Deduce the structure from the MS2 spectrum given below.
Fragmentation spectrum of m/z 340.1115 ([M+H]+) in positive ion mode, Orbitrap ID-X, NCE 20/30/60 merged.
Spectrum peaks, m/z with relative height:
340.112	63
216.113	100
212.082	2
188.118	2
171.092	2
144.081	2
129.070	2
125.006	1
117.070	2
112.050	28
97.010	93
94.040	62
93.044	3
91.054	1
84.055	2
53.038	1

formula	C18H17N3O2S
groups	amide; benzene ring; pyrrolidine; thiophene
smiles	O=C(Cc1ccsc1)N1CC(c2ccccc2)C(c2ncon2)C1
